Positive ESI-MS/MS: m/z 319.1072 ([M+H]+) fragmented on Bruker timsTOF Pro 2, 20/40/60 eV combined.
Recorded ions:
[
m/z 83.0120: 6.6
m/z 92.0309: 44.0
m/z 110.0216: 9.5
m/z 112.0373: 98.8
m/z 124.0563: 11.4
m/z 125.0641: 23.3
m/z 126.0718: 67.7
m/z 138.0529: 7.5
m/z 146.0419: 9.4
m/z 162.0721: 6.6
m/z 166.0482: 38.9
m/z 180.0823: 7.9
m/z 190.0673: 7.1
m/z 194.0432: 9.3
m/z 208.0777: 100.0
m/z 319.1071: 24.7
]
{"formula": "C14H14F4N2O2", "name": "N-(2-fluoro-5-methylphenyl)-5-oxo-1-(2,2,2-trifluoroethyl)pyrrolidine-3-carboxamide", "smiles": "Cc1ccc(F)c(NC(=O)C2CC(=O)N(CC(F)(F)F)C2)c1"}
